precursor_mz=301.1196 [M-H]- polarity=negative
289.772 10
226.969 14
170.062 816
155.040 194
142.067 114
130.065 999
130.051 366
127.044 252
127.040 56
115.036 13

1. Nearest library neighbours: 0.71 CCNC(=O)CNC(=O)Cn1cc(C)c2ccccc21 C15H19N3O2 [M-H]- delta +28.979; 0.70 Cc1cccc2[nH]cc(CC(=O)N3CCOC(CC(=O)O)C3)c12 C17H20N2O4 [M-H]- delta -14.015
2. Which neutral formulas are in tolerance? C16H18N2O4 (+0.7 ppm), C16H24ClFS (-0.8 ppm), C14H20F2N2OS (+1.4 ppm), C13H25ClF2OS (-4.6 ppm), C11H24F2N2OS2 (-9.7 ppm); 41 CHNOPSFCl formulas within 10 ppm
3. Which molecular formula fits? C16H18N2O4
4. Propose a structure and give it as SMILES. c1ccc2c(c1)c(C)cn2CC(=O)N1CCOCC1C(=O)O
5. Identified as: 4-[2-(3-methyl-1H-indol-1-yl)acetyl]morpholine-3-carboxylic acid
6. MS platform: Bruker timsTOF Pro 2
7. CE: 60 eV
8. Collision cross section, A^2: 175.2
